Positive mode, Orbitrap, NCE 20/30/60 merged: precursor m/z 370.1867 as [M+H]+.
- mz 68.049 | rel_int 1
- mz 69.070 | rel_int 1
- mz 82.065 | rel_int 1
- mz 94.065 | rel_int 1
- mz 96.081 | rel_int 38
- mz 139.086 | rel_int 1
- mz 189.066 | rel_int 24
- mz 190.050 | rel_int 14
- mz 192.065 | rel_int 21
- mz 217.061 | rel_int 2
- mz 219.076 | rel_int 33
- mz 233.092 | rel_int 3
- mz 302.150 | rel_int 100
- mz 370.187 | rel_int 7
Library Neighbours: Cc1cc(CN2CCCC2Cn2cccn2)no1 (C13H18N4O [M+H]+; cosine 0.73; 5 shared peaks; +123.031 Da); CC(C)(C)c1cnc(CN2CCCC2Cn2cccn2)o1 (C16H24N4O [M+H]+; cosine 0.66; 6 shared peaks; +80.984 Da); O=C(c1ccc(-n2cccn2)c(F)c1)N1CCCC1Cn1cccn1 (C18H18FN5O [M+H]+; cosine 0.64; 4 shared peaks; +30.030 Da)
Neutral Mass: 369.1801
Candidate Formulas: C11H24F5N5O3 (-1.4 ppm), C19H23N5O3 (-1.8 ppm), C19H26ClF2N3 (+3.0 ppm), C12H29ClN7O2P (-4.0 ppm); 28 CHNOPSFCl formulas within 5 ppm
Formula: C19H23N5O3
Fragments: 302.150 C16H20N3O3+, 233.092 C12H13N2O3+, 219.076 C11H11N2O3+, 190.050 C10H8NO3+, 189.066 C10H9N2O2+, 96.081 C6H10N+
Groups: methoxy, tertiary amine, benzene ring, piperidine, imidazole, pyrimidine
Smiles: COc1cc2nc(CN3CCCC(n4ccnc4)C3)[nH]c(=O)c2cc1OC
